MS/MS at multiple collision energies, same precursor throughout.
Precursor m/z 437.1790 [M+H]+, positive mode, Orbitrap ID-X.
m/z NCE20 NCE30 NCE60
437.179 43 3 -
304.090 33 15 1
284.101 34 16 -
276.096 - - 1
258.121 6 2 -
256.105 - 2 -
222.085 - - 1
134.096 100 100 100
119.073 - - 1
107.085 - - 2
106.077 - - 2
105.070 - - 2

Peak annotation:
304.090 C12H13F3N3O3+; 134.096 C9H12N+
Q: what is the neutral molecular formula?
C21H23F3N4O3
Inferred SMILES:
Cc1ccc(N2CC(C(=O)N3CCC(c4nnc(C(F)(F)F)o4)CC3)CC2=O)cc1C
